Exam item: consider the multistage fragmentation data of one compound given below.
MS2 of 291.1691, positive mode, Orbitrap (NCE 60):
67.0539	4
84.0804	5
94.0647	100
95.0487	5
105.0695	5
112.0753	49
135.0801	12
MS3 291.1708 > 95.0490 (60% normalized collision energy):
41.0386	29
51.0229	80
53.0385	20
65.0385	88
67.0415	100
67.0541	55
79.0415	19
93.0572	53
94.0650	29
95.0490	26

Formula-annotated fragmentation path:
C16H23N2O3+ -(C10H16N2O2)-> C6H7O+
- Ion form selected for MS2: [M+H]+
- Neutral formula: C16H22N2O3
- Annotation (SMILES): COc1cccc(CCNC(=O)C2CC3OCCC3N2)c1
- Name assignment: rac-(3aR,5R,6aR)-N-[2-(3-methoxyphenyl)ethyl]-hexahydro-2H-furo[3,2-b]pyrrole-5-carboxamide
